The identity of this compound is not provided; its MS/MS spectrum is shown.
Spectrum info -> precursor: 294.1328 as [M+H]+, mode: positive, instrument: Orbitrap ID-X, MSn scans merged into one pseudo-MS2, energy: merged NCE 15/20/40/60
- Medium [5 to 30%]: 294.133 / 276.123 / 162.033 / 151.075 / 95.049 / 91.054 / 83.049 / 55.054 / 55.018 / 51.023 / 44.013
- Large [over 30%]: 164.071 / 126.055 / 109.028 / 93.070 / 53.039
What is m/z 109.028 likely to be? C6H5O2+. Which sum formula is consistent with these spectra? C15H19NO5. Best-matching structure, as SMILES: Cc1coc(C(=O)NC2CCOC3(C2)CC(C(=O)O)C3)c1.
